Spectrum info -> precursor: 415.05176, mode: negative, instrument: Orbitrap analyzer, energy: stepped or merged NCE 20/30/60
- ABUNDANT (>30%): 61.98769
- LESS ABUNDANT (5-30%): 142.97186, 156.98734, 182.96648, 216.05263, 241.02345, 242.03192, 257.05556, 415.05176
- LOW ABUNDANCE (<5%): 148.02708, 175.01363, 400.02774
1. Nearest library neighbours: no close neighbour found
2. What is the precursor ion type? [M-H]-
3. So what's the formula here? C20H17ClN2O4S
4. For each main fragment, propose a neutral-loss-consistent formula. 257.05556 C13H9N2O4-; 242.03192 C12H6N2O4-; 216.05263 C11H8N2O3-; 182.96648 C8H4ClOS-; 142.97186 C6H4ClS-
5. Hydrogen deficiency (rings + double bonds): 13
6. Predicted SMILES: COc1ccc(NC(=O)c2ccco2)cc1NC(=O)CSc1ccc(Cl)cc1
